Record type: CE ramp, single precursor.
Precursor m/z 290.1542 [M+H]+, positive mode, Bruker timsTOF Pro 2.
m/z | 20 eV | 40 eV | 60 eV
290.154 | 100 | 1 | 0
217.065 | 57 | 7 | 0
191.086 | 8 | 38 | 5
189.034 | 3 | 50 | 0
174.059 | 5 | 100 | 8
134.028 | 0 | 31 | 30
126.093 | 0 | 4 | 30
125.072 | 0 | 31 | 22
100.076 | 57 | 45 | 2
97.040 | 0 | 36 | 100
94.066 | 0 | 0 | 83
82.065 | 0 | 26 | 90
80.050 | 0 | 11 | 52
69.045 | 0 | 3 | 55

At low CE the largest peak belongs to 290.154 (C12H24N3O3S+); by high CE, 97.040 (C4H5N2O+) is largest.
Formula: C12H23N3O3S
Name: 3-(1,1-dioxo-1lambda6,2-thiazolidin-2-yl)-N-methyl-N-(propan-2-yl)pyrrolidine-1-carboxamide
Smiles: CC(C)N(C)C(=O)N1CCC(N2CCCS2(=O)=O)C1
